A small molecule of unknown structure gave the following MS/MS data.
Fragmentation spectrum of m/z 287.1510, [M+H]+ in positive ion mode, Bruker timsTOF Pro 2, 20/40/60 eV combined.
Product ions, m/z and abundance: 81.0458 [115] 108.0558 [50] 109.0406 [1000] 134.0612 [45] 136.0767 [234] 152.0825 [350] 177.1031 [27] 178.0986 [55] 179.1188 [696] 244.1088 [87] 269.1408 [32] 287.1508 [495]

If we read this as [M+H]+, the neutral should be 287.1510 - 1.0073 = 286.1437 Da.
Elemental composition C15H18N4O2 (+2.6 ppm, RDBE 9), picked from 22 formulas within 10 ppm.
Going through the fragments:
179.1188 C10H15N2O+, loss of C5H4N2O
152.0825 C7H10N3O+, loss of C8H9NO
136.0767 C8H10NO+, loss of C7H9N3O
109.0406 C5H5N2O+, loss of C10H14N2O
81.0458 C4H5N2+, loss of C11H14N2O2
Observed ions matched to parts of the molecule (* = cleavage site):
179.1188 *N1CCN(c2cccc(O)c2)CC1
109.0406 *C(=O)c1c[nH]c(C)n1
81.0458 *c1c[nH]c(C)n1
Identified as Cc1nc(C(=O)N2CCN(c3cccc(O)c3)CC2)c[nH]1 (molecular formula C15H18N4O2).
